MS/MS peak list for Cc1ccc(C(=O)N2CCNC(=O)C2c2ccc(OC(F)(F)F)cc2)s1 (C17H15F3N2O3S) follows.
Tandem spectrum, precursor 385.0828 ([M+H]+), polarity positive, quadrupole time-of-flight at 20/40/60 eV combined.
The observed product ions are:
+ up to 5%:
97.0113
++ 5 to 30%:
385.0838
+++ over 30%:
125.0064,168.0485,357.0886
Ion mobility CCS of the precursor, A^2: 185.9
